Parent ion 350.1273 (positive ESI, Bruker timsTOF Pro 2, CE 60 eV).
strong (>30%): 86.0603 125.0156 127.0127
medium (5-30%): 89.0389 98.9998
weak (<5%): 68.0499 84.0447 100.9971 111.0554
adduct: [M+H]+
neutral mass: 349.1193
fragments: 125.0156 C7H6Cl+; 89.0389 C7H5+; 86.0603 C4H8NO+
diagnostic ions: 125.0156 = chlorobenzyl
formula: C17H20ClN3O3
rdbe: 9
groups: amide, benzene ring, morpholine, aryl chloride
smiles: CC(C)c1nc(C2COCCN2C(=O)Cc2cccc(Cl)c2)no1
